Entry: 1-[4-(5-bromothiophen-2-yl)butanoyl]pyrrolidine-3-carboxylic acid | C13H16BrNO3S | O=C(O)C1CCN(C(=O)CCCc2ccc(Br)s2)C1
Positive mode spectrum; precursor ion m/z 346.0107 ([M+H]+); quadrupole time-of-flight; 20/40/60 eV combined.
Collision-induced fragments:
98.0609   24 [C5H8NO+]
116.0712   38 [C5H10NO2+]
123.0272   28 [C7H7S+]
134.0193   8 [C8H6S+]
174.9218   41 [C5H4BrS+]
230.9481   29 [C8H8BrOS+]
266.0848   100 [C13H16NO3S+]
346.0102   14 [C13H17BrNO3S+]
Ion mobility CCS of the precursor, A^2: 166.7
